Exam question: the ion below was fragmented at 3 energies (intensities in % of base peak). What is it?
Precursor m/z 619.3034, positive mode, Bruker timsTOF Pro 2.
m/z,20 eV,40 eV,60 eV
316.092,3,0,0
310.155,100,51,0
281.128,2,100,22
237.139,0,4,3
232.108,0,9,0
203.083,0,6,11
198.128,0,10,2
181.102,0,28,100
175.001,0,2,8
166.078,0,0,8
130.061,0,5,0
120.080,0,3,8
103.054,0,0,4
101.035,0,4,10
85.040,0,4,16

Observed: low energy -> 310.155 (C18H20N3O2+) base peak; high energy -> 181.102 (C14H13+) base peak.
Which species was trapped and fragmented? [2M+H]+
Suggest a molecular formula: C18H19N3O2
Structure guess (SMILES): O=C1NCC(C(=O)NCC(c2ccccc2)c2ccccc2)N1
